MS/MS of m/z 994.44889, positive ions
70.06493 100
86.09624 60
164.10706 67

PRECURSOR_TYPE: [M+H]+
What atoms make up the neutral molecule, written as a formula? C43H67N11O12S2
Major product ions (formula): 86.09624 C5H12N+; 70.06493 C4H8N+
What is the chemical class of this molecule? Amino acids, peptides, and analogues
Substructures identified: amide, lactam, alcohol, primary amine, benzene ring, pyrrolidine
Exam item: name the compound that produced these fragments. Atosiban
Deduced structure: CCOc1ccc(CC2NC(=O)CCSSCC(C(=O)N3CCCC3C(=O)NC(CCCN)C(=O)NCC(N)=O)NC(=O)C(CC(N)=O)NC(=O)C(C(C)O)NC(=O)C(C(C)CC)NC2=O)cc1
Instrument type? Orbitrap ID-X
Collision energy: 60% (normalized)
